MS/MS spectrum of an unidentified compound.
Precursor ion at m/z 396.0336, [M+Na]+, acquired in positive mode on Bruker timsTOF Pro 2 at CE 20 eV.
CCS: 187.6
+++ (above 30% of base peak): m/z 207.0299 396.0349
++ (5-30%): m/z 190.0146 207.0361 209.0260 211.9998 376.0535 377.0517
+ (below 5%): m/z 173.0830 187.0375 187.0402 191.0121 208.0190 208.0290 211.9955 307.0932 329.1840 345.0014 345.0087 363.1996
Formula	C15H11ClF3N3O3
Smiles	CNC(=O)c1cc(NC(=O)c2ccc(C(F)(F)F)[nH]c2=O)ccc1Cl
